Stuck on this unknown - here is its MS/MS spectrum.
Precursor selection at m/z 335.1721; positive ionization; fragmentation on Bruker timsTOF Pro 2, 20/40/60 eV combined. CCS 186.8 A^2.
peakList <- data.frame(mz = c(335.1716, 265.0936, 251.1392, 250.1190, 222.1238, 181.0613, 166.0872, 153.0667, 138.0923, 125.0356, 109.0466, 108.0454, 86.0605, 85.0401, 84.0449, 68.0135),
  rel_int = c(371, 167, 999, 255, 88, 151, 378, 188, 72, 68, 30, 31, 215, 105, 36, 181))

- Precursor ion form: [M+H]+
- Suggest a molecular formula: C16H22N4O4
- Structure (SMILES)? CCC(CC)c1cc(C(=O)N2CCOCC2c2nnc(C)o2)on1
- So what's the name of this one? 3-(5-methyl-1,3,4-oxadiazol-2-yl)-4-[3-(pentan-3-yl)-1,2-oxazole-5-carbonyl]morpholine
